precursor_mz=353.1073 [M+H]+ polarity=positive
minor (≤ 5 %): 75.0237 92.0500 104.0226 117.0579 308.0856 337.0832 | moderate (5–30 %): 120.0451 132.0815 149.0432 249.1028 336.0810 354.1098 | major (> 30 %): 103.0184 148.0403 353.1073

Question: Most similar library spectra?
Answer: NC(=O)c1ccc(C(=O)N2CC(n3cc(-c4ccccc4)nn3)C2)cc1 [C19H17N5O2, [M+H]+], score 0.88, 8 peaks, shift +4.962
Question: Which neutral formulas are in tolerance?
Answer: C18H16N4O2S (+1.8 ppm), C16H21N2O3PS (-2.9 ppm), C10H17FN6O5S (+10.0 ppm); 113 CHNOPSFCl formulas within 10 ppm
Question: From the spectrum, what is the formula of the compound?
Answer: C18H16N4O2S
Question: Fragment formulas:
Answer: 336.0810 C18H14N3O2S+, 148.0403 C8H6NO2+, 120.0451 C7H6NO+, 103.0184 C7H3O+, 75.0237 C6H3+
Question: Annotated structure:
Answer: Cc1ccc(-c2nnc(NC(=O)c3ccc(C(N)=O)cc3)s2)c(C)c1
Question: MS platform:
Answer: Bruker timsTOF Pro 2
Question: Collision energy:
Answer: 20/40/60 eV combined
Question: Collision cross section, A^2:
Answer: 190.3
